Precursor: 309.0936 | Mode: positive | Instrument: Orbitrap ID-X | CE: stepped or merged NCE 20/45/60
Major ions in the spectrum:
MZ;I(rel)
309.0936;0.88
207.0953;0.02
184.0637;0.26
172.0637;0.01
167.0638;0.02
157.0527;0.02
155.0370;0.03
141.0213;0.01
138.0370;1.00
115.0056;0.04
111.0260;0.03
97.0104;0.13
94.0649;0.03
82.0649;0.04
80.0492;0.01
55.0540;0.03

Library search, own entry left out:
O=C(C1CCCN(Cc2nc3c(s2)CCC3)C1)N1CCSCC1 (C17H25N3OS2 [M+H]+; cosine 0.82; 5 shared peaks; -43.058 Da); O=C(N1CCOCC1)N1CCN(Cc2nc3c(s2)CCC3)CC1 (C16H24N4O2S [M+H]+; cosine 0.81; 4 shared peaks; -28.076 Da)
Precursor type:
[M+H]+
What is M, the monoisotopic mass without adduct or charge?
308.0862
Formula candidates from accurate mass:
C14H17ClN4S (+0.3 ppm), C8H18F2N2O6S (+3.1 ppm), C13H21ClO4S (+4.6 ppm), C12H16N6S2 (-4.7 ppm); 27 CHNOPSFCl formulas within 5 ppm
Which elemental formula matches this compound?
C14H17ClN4S
Which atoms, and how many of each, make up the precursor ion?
C14H18ClN4S+
Major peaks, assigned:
184.0637 C8H11ClN3+, 155.0370 C7H8ClN2+, 138.0370 C7H8NS+, 115.0056 C4H4ClN2+, 82.0649 C5H8N+
What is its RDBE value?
8
Does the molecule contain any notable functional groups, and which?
tertiary amine, pyrazole, thiazole, aryl chloride
Top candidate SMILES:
Clc1cnn(CC2CN(Cc3nc4c(s3)CCC4)C2)c1
